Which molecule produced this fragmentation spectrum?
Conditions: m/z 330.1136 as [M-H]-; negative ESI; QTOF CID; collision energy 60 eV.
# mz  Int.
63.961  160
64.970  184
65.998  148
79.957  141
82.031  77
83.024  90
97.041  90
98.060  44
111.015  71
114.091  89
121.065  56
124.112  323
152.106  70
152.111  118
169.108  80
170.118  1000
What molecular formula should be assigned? C13H21N3O5S. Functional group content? carboxylic acid; aniline nitrogen; sulfonamide; piperidine. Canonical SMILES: Cc1onc(N)c1S(=O)(=O)N1CCCCC1CCCC(=O)O.
